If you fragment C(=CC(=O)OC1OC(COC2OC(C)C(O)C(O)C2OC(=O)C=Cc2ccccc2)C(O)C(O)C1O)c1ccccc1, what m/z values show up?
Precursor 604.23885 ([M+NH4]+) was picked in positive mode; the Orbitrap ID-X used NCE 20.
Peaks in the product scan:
131.04915 (I=35) "C9H7O+"
259.09646 (I=96) "C15H15O4+"
277.10736 (I=100) "C15H17O5+"
